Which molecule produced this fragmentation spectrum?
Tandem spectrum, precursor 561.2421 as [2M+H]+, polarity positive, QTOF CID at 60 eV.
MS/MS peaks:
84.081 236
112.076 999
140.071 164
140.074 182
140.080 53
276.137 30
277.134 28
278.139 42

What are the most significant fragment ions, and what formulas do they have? 140.080 C6H10N3O+; 140.071 C7H10NO2+; 112.076 C6H10NO+; 84.081 C5H10N+. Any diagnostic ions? 84.081 = tetrahydropyridinium (piperidine type). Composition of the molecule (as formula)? C12H16N4O4. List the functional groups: carboxylic acid, amide, lactam, pyrazole. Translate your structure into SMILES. O=C(O)Cn1cc(NC(=O)CN2CCCCC2=O)cn1.
